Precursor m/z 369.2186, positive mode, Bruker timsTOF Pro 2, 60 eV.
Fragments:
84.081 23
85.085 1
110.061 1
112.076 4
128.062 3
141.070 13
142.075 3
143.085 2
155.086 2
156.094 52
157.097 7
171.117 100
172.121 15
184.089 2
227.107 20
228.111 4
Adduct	[M+H]+
Formula	C22H28N2O3
Smiles	CNC(=O)C1CCCN(C(=O)c2ccc(-c3ccc(C(C)(C)C)cc3)o2)C1
